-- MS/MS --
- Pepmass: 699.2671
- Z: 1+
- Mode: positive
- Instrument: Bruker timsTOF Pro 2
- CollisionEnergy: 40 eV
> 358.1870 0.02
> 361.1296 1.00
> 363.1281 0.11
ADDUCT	[2M+Na]+
FORMULA	C17H23ClN2O3
